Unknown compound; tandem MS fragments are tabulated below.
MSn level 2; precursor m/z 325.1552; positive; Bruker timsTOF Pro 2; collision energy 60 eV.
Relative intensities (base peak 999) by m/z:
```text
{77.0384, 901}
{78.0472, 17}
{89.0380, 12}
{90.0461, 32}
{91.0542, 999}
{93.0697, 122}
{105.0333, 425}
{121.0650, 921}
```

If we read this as [M+H]+, the neutral should be 325.1552 - 1.0073 = 324.1479 Da.
42 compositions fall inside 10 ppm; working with C19H20N2O3 (+1.6 ppm; RDBE 11).
Peak-by-peak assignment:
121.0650 C8H9O+, loss of C11H12N2O2
105.0333 C7H5O+, loss of C12H16N2O2
93.0697 C7H9+, loss of C12H12N2O3
91.0542 C7H7+, loss of C12H14N2O3; benzyl/tropylium
90.0461 C7H6+, loss of C12H15N2O3
77.0384 C6H5+, loss of C13H16N2O3; phenyl
Result: 2-[(3,5-dimethylphenoxy)methyl]-5-[methoxy(phenyl)methyl]-1,3,4-oxadiazole | C19H20N2O3 | COC(c1ccccc1)c1nnc(COc2cc(C)cc(C)c2)o1
